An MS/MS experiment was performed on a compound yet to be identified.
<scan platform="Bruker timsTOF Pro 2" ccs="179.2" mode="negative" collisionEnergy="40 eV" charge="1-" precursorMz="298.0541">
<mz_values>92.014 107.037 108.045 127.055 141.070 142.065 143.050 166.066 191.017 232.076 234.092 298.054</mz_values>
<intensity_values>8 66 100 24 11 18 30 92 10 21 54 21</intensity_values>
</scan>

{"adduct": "[M-H]-", "neutral_mass": "299.0616", "fragments": "191.017 C10H7O2S-; 127.055 C10H7-; 108.045 C6H6NO-; 107.037 C6H5NO-", "formula": "C16H13NO3S", "rdbe": "11", "smiles": "O=S(=O)(Nc1cccc(O)c1)c1ccc2ccccc2c1"}
